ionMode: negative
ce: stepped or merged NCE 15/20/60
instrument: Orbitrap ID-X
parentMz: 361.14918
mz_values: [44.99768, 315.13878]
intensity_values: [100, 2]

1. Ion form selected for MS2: [M+HCOO]-
2. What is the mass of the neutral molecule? 316.1511
3. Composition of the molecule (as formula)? C14H19F3N4O
4. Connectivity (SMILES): CC(C)(C)NC(=O)C1CCN(c2nccc(C(F)(F)F)n2)C1
